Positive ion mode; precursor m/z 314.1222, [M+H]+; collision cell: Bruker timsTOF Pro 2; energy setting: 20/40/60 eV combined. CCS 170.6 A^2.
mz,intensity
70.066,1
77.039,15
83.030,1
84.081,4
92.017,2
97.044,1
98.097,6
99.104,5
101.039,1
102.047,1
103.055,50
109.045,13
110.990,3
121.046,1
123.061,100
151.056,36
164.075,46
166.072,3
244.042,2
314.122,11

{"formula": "C15H20FNO3S", "fragments": "164.075 C6H14NO2S+, 123.061 C8H8F+, 103.055 C8H7+", "diagnostic_ions": "109.045 = fluorobenzyl, 77.039 = phenyl", "rdbe": "6", "smiles": "c1(CCC(=O)N2CCS(=O)(=O)C(C)(C)C2)cccc(F)c1"}
